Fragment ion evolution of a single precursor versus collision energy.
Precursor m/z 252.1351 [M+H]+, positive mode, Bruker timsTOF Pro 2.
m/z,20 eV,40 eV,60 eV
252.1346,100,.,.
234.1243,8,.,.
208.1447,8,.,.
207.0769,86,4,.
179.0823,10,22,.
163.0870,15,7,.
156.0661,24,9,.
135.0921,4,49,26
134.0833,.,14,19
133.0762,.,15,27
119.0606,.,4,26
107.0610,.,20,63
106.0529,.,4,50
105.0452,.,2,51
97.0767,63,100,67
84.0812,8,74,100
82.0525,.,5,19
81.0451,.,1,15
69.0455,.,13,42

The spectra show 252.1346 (C12H18N3O3+) as the strongest signal at low energy, with 84.0812 (C5H10N+) taking its place at high energy.
formula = C12H17N3O3
smiles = CCN1C(=O)CC(C(=O)O)C1c1nccn1CC
name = rac-(2R,3R)-1-ethyl-2-(1-ethyl-1H-imidazol-2-yl)-5-oxopyrrolidine-3-carboxylic acid
